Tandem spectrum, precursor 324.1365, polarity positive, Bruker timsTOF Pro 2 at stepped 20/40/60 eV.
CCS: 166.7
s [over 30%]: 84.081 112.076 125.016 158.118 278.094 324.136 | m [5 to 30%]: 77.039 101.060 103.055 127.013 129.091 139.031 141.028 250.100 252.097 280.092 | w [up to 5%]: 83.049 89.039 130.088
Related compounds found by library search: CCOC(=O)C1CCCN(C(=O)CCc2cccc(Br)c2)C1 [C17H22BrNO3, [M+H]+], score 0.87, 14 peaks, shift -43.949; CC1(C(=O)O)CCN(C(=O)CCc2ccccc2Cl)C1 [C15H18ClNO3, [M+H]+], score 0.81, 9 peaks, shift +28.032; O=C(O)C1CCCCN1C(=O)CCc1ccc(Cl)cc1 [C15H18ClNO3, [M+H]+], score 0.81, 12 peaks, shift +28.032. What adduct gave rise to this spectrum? [M+H]+. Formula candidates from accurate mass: C10H22ClN7OS (-0.9 ppm), C17H22ClNO3 (+1.2 ppm), C15H19ClFN5 (-6.4 ppm), C10H18F5N3O3 (+7.4 ppm); 43 CHNOPSFCl formulas within 10 ppm. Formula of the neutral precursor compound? C17H22ClNO3. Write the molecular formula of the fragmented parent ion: C17H23ClNO3+. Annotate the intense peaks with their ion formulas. 278.094 C15H17ClNO2+, 250.100 C14H17ClNO+, 158.118 C8H16NO2+, 139.031 C8H8Cl+, 125.016 C7H6Cl+, 112.076 C6H10NO+, 103.055 C8H7+, 84.081 C5H10N+. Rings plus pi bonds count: 7. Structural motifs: ester; amide; benzene ring; piperidine; aryl chloride. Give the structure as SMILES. c1(Cl)ccc(CCC(=O)N2CCCC(C(=O)OCC)C2)cc1.
